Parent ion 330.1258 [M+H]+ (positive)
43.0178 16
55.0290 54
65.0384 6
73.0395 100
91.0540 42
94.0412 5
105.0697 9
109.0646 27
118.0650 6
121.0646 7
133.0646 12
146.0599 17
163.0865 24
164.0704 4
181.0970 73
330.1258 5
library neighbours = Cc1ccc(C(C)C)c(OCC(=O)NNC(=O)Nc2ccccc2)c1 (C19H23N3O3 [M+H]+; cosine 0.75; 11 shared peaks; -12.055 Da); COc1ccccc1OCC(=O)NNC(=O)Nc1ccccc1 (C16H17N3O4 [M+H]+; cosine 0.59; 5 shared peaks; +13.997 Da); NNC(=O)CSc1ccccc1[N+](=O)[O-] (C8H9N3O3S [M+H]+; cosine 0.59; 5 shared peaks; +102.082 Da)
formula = C17H19N3O2S
fragments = 181.0970 C9H13N2O2+, 73.0395 C2H5N2O+, 55.0290 C2H3N2+
diagnostic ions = 91.0540 = benzyl/tropylium
smiles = Cc1cccc(OCC(=O)NNC(=S)NCc2ccccc2)c1
instrument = Orbitrap ID-X, MSn scans merged into one pseudo-MS2
collision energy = stepped or merged NCE 15/20/40/60
